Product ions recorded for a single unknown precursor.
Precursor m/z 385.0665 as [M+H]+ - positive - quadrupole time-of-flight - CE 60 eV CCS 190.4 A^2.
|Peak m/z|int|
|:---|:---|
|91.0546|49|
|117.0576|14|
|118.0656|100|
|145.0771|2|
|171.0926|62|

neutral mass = 384.0586
precursor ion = C18H18BrN4O+
fragments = 171.0926 C11H11N2+
formula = C18H17BrN4O
rdbe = 12
groups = urea; benzene ring; imidazole; aryl bromide
smiles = CC(NC(=O)Nc1ccc(Br)cc1)c1nc(-c2ccccc2)c[nH]1
